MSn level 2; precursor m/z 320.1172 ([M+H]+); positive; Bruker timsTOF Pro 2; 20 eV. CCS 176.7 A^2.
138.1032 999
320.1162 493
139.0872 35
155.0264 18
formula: C16H18ClN3O2
precursor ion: C16H19ClN3O2+
fragments: 138.1032 C7H12N3+
groups: amide, methoxy, benzene ring, pyrimidine, aryl chloride
smiles: c1(C)nc(CC)cc(NC(=O)Cc2c(Cl)cccc2OC)n1
